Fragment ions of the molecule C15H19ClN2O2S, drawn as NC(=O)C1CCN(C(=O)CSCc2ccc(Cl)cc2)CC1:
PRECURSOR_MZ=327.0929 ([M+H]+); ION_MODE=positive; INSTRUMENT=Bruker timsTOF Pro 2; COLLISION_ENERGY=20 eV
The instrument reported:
# HIGH (>30%)
125.016 129.103 327.093
# MID (5-30%)
112.076 282.072 310.067
# LOW (<5%)
184.043
Ion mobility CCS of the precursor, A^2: 167.9
